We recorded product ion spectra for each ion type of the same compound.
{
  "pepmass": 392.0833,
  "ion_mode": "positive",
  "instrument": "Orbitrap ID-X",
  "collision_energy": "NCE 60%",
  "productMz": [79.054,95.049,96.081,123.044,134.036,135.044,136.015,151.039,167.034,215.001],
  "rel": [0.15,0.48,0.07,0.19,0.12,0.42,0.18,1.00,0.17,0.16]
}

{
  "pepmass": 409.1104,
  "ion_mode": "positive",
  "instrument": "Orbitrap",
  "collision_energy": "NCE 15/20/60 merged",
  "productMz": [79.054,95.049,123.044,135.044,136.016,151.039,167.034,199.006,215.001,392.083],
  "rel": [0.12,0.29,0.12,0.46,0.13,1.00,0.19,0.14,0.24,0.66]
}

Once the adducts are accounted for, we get 391.0760 from 392.0833 as [M+H]+, 391.0766 from 409.1104 as [M+NH4]+.
Give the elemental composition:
C15H21NO7S2
Which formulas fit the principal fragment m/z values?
from the [M+H]+ precursor, 151.039 C8H7O3+; 136.015 C7H4O3+; 135.044 C8H7O2+; 123.044 C7H7O2+; 95.049 C6H7O+
Tentative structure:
COc1ccc(S(=O)(=O)N2CCCC(S(C)(=O)=O)CC2)cc1C(=O)O
